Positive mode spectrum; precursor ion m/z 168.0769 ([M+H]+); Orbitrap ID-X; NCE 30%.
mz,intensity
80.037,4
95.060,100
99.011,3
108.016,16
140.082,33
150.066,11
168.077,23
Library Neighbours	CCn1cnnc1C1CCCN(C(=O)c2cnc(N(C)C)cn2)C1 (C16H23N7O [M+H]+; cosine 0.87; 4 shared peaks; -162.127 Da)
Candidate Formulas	C7H9N3O2 (+0.9 ppm)
Formula	C7H9N3O2
Smiles	n1cc(C(=O)O)ncc1N(C)C
Name	5-(dimethylamino)pyrazine-2-carboxylic acid
